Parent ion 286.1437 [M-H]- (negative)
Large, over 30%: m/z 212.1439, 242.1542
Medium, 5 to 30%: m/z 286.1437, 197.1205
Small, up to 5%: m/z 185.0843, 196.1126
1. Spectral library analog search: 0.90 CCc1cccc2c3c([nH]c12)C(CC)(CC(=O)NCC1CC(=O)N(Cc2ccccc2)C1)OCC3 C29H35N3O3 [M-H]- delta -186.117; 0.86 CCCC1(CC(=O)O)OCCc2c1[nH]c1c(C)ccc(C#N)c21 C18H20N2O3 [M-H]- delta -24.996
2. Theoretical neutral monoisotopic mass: 287.1521
3. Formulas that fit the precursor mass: C11H22N5O2P (-0.5 ppm), C7H19F2N7O3 (-2.7 ppm), C17H21NO3 (-4.1 ppm); 9 CHNOPSFCl formulas within 5 ppm
4. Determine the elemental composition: C17H21NO3
5. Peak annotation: 242.1542 C16H20NO-, 212.1439 C15H18N-, 197.1205 C14H15N-
6. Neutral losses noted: CO2 (carbon dioxide) to 242.1542
7. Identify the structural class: Organoheterocyclic compounds > Indoles and derivatives > Indolyl carboxylic acids and derivatives
8. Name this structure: etodolac
9. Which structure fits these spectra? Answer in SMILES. CCc1cccc2c3c([nH]c12)C(CC)(CC(=O)O)OCC3
10. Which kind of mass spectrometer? Orbitrap ID-X, MSn scans merged into one pseudo-MS2
11. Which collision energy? NCE 20/30/40/60 merged
